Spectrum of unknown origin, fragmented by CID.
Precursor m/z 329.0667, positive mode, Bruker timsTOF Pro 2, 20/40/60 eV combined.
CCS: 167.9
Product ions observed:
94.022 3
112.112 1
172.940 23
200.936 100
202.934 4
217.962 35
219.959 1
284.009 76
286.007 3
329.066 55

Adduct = [M+H]+
Precursor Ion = C14H19BrFN2O+
Fragments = 284.009 C12H12BrFNO+, 217.962 C7H6BrFNO+, 200.936 C7H3BrFO+, 172.940 C6H3BrF+, 94.022 C6H3F+
Formula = C14H18BrFN2O
Smiles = CN(C)C1CCCC1NC(=O)c1cc(Br)ccc1F
Name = 5-bromo-N-[2-(dimethylamino)cyclopentyl]-2-fluorobenzamide
